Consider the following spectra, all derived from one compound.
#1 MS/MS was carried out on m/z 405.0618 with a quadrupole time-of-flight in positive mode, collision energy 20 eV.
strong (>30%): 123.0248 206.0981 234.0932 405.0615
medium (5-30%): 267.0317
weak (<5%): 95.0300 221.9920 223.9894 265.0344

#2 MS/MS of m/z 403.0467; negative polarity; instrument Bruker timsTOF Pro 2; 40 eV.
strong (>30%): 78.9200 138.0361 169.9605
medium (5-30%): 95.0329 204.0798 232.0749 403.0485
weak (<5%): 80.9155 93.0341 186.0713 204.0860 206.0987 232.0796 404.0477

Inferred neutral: 404.0545 from 405.0618 as [M+H]+, 404.0540 from 403.0467 as [M-H]-
FORMULA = C19H18BrFN2O2
FRAGMENTS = from the [M-H]- precursor, 206.0987 C12H13FNO-, 186.0713 C12H9FN-, 169.9605 C6H5BrN-, 138.0361 C7H5FNO-, 78.9200 Br-
NAME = N-(3-bromophenyl)-1-(4-fluorobenzoyl)piperidine-4-carboxamide
SMILES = O=C(Nc1cccc(Br)c1)C1CCN(C(=O)c2ccc(F)cc2)CC1
